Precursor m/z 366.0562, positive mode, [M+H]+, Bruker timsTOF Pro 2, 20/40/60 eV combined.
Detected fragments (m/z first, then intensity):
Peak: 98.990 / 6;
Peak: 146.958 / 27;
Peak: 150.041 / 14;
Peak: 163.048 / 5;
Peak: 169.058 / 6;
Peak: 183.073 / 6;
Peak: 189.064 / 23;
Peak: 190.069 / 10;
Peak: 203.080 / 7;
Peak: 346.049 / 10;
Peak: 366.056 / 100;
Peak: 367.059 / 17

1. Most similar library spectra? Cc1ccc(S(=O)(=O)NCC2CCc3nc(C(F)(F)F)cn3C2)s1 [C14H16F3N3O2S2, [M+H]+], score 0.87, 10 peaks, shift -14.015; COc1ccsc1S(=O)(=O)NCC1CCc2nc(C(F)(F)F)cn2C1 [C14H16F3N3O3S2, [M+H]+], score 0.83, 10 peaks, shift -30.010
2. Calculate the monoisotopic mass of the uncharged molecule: 365.0480
3. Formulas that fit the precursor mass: C16H16NO5PS (+0.7 ppm), C13H14F3N3O2S2 (+2.7 ppm), C10H13ClF5N5S (-3.0 ppm), C14H13FN5O2PS (-6.1 ppm), C9H17ClFN3O7S (+8.1 ppm); 136 CHNOPSFCl formulas within 10 ppm
4. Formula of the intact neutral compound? C13H14F3N3O2S2
5. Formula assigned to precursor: C13H15F3N3O2S2+
6. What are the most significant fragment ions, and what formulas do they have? 346.049 C13H14F2N3O2S2+, 189.064 C8H8F3N2+, 146.958 C4H3O2S2+
7. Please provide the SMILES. O=S(=O)(NCC1CCc2nc(C(F)(F)F)cn2C1)c1cccs1
